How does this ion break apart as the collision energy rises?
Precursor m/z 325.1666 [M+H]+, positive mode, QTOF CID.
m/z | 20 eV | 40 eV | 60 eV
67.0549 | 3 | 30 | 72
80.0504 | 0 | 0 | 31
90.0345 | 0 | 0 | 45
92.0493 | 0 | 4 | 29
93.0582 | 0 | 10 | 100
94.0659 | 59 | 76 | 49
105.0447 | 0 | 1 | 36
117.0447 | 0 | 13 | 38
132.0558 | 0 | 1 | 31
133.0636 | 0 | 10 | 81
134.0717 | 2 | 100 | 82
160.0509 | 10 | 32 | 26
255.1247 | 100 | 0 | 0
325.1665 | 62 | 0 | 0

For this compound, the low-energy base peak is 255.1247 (C14H15N4O+) and the high-energy base peak is 93.0582 (C6H7N+).
Which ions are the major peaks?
255.1247 C14H15N4O+; 160.0509 C8H6N3O+; 134.0717 C7H8N3+; 133.0636 C9H9O+; 132.0558 C7H6N3+; 117.0447 C7H5N2+; 105.0447 C6H5N2+; 94.0659 C6H8N+
Molecular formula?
C18H20N4O2
Enter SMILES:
CC(C)C(=O)Nc1cccc(-c2noc(C3(C#N)CCCC3)n2)c1
